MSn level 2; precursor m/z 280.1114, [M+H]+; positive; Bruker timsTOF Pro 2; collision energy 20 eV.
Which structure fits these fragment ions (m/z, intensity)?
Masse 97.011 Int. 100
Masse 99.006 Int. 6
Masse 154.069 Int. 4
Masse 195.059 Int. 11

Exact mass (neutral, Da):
279.1041
Proposed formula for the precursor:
C13H18N3O2S+
Dominant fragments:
195.059 C9H11N2OS+; 154.069 C8H12NS+; 97.011 C5H5S+
How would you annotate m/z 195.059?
C9H11N2OS+
m/z 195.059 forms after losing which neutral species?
C4H7NO
Write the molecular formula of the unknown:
C13H17N3O2S
What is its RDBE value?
7
Please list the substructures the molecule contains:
amide; tertiary amine; thiophene
Identity:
N-(3-methyl-1,2-oxazol-5-yl)-2-{methyl[(thiophen-2-yl)methyl]amino}propanamide
Predicted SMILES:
Cc1cc(NC(=O)C(C)N(C)Cc2cccs2)on1
